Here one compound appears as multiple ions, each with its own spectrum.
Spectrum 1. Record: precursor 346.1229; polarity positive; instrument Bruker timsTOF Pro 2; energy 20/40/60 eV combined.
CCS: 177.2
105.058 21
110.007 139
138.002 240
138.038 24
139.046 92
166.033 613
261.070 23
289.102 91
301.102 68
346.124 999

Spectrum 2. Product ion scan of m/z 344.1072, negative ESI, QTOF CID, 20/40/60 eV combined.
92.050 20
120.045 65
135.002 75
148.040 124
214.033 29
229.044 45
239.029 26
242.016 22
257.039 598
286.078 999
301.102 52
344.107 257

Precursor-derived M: 345.1156 from 346.1229 as [M+H]+; 345.1145 from 344.1072 as [M-H]-.
- Best-fit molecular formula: C17H19N3O3S
- Base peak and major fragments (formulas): from the [M+H]+ precursor, 289.102 C15H17N2O2S+, 166.033 C8H8NOS+, 139.046 C7H9NS+, 138.002 C6H4NOS+, 110.007 C5H4NS+
- Translate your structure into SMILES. O=C(Nc1ccc(OCC(N)=O)cc1C)c1ccc(SCC)nc1
